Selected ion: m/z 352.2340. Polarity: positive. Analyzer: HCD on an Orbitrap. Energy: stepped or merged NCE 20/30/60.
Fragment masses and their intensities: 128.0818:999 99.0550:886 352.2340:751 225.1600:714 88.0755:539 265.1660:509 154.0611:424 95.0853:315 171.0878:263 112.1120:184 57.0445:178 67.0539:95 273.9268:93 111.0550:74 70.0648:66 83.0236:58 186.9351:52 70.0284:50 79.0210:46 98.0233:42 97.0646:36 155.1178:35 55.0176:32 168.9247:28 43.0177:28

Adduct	[M+H]+
Formula	C17H29N5O3
Smiles	C1(CNC(=O)NCCc2nc(C)no2)(N2CCOCC2)CCCCC1
